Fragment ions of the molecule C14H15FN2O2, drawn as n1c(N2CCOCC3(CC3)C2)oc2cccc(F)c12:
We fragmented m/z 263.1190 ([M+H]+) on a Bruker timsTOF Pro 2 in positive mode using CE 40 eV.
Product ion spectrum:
83.030 <166>
95.030 <33>
98.041 <39>
106.029 <43>
109.046 <169> <C7H6F+>
110.042 <56> <C6H5FN+>
111.025 <142>
124.056 <106>
126.036 <35>
132.045 <69>
135.048 <61>
137.028 <55> <C7H4FNO+>
138.035 <129> <C7H5FNO+>
152.049 <719>
153.047 <280> <C7H6FN2O+>
165.047 <59> <C8H6FN2O+>
179.062 <1000> <C9H8FN2O+>
191.063 <32> <C10H8FN2O+>
219.093 <40> <C12H12FN2O+>
CCS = 157.8
